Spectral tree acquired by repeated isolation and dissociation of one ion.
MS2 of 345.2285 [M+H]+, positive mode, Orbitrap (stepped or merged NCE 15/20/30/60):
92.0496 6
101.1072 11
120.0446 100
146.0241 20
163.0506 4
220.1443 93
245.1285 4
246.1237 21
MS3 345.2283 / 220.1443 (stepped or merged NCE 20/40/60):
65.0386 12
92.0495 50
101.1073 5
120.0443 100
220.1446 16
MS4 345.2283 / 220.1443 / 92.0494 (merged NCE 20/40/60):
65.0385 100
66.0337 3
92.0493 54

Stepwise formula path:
C19H29N4O2+, minus C7H11NO gives C12H18N3O+, minus C6H12N2O gives C6H6N+
Formula	C19H28N4O2
Smiles	CN1CCN(C(=O)c2ccccc2NC(=O)NC2CCCCC2)CC1
